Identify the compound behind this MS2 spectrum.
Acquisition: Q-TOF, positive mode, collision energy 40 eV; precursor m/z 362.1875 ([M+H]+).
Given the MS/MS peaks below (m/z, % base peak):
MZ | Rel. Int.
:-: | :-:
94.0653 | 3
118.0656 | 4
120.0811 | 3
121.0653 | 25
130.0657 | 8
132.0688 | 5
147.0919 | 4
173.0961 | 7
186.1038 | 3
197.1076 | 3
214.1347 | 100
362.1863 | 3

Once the [M+H]+ adduct is accounted for, M = 362.1875 - 1.0073 = 361.1802 Da.
10 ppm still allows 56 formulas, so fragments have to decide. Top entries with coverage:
C19H24FN3O3 +0.1 ppm, 100%
C22H23N3O2 +3.3 ppm, 100%
C12H21F2N9O2 +4.4 ppm, 98%
C17H24ClN7 +5.7 ppm, 100%
C19H27N3O2S -6.0 ppm, 100%
Tie-break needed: C22H23N3O2 = C17H24ClN7 on fragment coverage. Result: C22H23N3O2 (+3.3 ppm, RDBE 13).
The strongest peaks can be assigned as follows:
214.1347 C13H16N3+, loss of C9H8O2
197.1076 C13H13N2+, loss of C9H11NO2
186.1038 C11H12N3+, loss of C11H12O2
121.0653 C8H9O+, loss of C14H15N3O; methoxybenzyl
120.0811 C8H10N+, loss of C14H14N2O2
118.0656 C8H8N+, loss of C14H16N2O2
Each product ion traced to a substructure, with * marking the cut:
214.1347 *Nc1c(C)c(C2CC2)nn1-c1ccccc1
197.1076 *c1c(C)c(C2CC2)nn1-c1ccccc1
121.0653 *Cc1ccc(OC)cc1
Verdict: c1(CC(=O)Nc2c(C)c(C3CC3)nn2-c2ccccc2)ccc(OC)cc1 (formula C22H23N3O2).
